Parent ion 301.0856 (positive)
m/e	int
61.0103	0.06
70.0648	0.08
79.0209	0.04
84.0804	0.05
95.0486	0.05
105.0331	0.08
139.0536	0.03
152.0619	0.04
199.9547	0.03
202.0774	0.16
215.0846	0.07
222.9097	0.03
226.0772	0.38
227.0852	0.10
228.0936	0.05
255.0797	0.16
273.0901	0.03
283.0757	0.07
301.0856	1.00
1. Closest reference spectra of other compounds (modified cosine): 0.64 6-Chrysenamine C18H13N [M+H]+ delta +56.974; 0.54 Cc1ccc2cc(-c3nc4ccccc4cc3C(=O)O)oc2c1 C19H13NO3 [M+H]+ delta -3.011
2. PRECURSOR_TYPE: [M+H-H2O]+
3. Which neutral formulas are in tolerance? C11H24FO3PS2 (+0.1 ppm), C20H14O4 (-1.0 ppm), C11H13F3N6S (+4.5 ppm); 39 CHNOPSFCl formulas within 5 ppm
4. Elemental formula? C20H14O4
5. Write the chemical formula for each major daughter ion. 255.0797 C19H11O+; 227.0852 C18H11+; 226.0772 C18H10+
6. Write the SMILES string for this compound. O=C(O)c1ccccc1C(=O)c1ccc(O)c(-c2ccccc2)c1
7. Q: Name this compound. Fendizoic acid
8. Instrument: Orbitrap ID-X
9. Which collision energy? stepped or merged NCE 20/60
